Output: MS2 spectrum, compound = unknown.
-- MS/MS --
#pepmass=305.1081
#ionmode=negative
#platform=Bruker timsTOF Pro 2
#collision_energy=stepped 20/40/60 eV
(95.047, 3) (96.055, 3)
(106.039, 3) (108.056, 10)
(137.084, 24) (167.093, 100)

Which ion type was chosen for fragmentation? [M-H]-. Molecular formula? C14H18N4O2S. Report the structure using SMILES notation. Cc1n[nH]c(C2CN(C(=O)C(C)c3cccs3)CCO2)n1.
